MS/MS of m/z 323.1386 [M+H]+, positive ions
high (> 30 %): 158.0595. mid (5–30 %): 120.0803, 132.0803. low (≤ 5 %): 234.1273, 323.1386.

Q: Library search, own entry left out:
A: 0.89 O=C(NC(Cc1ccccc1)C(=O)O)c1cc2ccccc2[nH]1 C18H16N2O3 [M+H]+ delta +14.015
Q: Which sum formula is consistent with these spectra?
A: C19H18N2O3
Q: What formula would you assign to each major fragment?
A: 158.0595 C10H8NO+, 132.0803 C9H10N+, 120.0803 C8H10N+
Q: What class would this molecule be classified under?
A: Organic acids and derivatives > Carboxylic acids and derivatives
Q: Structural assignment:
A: C(Cc1ccccc1)(NC(=O)c1cc2ccccc2n1C)C(=O)O
Q: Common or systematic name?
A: EiM08-36801
Q: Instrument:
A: Orbitrap ID-X
Q: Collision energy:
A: NCE 15%
